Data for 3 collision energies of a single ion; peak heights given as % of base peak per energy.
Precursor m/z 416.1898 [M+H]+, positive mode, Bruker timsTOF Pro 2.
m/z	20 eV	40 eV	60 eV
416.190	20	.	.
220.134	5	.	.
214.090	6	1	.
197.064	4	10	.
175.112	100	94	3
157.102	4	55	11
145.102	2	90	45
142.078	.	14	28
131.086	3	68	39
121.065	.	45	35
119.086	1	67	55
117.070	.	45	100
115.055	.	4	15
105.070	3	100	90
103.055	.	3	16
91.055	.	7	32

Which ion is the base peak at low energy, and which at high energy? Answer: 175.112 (C12H15O+) and 117.070 (C9H9+), respectively.
Question: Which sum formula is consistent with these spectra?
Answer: C23H29NO4S
Question: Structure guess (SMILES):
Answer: CCS(=O)(=O)c1ccc(C(C)NC(=O)C2(c3ccc(C)cc3)CCOCC2)cc1
